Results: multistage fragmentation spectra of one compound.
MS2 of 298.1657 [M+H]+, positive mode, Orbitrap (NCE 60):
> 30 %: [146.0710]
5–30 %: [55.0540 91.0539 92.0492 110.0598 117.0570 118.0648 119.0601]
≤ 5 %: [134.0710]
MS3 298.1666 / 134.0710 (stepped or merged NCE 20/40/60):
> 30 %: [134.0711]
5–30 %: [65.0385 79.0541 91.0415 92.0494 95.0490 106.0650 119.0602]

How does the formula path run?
C16H20N5O+, minus C9H12N2O gives C7H8N3+
Q: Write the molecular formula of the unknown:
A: C16H19N5O
Q: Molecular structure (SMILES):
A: Cc1cnc2c(cnn2Cc2nc(C3CCCCC3)no2)c1
